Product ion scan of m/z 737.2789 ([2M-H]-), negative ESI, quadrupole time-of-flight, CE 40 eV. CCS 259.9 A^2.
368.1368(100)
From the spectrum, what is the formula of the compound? C18H19N5O4. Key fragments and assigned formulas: 368.1368 C18H18N5O4-. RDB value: 12.
